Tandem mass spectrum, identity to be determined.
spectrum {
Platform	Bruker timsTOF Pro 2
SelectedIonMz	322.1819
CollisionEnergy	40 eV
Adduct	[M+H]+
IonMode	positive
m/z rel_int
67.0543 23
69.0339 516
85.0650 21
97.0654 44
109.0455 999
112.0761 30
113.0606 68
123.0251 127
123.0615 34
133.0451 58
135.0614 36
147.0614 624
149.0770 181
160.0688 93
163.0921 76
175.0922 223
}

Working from [M+H]+: M = 322.1819 - 1.0073 = 321.1746 Da.
The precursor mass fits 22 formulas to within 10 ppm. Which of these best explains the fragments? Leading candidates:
C18H24FNO3 +1.9 ppm, 100%
C16H21F2N5 -5.8 ppm, 76%
C11H21F2N7O2 +6.7 ppm, 65%
The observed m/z 113.0606 matches C6H9O2+, which is contained in C18H24FNO3 and absent from C16H21F2N5.
Final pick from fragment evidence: C18H24FNO3, at +1.9 ppm, RDBE 7.
Annotated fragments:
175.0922 C12H12F+, loss of C6H13NO3
149.0770 C10H10F+, loss of C8H15NO3
147.0614 C10H8F+, loss of C8H17NO3
109.0455 C7H6F+, loss of C11H19NO3; fluorobenzyl
69.0339 C4H5O+, loss of C14H20FNO2
Match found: C18H24FNO3 / CC1OCCC1C(=O)NCC1(c2ccc(F)cc2)CCOCC1
